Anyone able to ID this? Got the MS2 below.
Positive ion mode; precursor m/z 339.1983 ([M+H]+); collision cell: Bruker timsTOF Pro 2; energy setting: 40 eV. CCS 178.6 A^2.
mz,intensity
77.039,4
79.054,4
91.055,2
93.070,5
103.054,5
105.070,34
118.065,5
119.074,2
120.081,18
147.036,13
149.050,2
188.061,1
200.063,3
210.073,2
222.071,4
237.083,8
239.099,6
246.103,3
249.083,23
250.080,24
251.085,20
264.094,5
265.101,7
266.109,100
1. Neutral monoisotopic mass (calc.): 338.1907
2. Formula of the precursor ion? C20H24FN4+
3. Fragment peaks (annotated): 266.109 C16H13FN3+, 250.080 C15H9FN3+, 249.083 C16H10FN2+, 120.081 C8H10N+, 105.070 C8H9+
4. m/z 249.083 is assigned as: C16H10FN2+
5. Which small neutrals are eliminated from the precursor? C4H11N (diethylamine) to 266.109
6. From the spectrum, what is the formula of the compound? C20H23FN4
7. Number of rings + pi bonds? 11
8. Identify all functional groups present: tertiary amine; aniline nitrogen; benzene ring; pyrimidine; aryl fluoride
9. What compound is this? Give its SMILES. c1(CNc2ncnc3ccc(F)cc23)cccc(CN(CC)CC)c1
10. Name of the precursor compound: N-({3-[(diethylamino)methyl]phenyl}methyl)-6-fluoroquinazolin-4-amine
